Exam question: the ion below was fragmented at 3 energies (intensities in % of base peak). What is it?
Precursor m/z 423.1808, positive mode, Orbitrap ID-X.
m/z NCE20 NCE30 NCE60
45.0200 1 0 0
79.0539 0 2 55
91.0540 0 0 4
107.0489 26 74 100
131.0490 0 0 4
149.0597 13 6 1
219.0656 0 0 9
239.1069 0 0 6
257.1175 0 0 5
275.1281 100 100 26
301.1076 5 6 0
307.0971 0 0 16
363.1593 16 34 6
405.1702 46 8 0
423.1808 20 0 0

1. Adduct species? [M+H]+
2. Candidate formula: C25H26O6
3. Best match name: 3-[(7S,8S)-5-hydroxy-2,2,7,8-tetramethyl-6-oxo-7,8-dihydropyrano[3,2-g]chromen-10-yl]-3-phenylpropanoic acid
4. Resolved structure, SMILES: CC1Oc2c(c(O)c3c(c2C(CC(=O)O)c2ccccc2)OC(C)(C)C=C3)C(=O)C1C
5. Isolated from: Calophyllum polyanthum, Calophyllum membranaceum, Calophyllum chapelieri, Calophyllum calaba, among others
